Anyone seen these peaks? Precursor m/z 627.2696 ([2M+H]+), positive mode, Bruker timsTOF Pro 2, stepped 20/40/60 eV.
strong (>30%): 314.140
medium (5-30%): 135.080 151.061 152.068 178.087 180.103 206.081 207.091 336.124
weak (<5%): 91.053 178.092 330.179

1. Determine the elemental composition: C18H19NO4
2. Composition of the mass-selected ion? C36H39N2O8+
3. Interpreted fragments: 314.140 C18H20NO4+; 206.081 C11H12NO3+; 180.103 C10H14NO2+; 178.087 C10H12NO2+; 135.080 C9H11O+
4. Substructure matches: amide, benzene ring
5. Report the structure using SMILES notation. Cc1ccc(OC(C)C(=O)Nc2ccc3c(c2)OCCO3)cc1
6. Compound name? N-(2,3-dihydro-1,4-benzodioxin-6-yl)-2-(4-methylphenoxy)propanamide
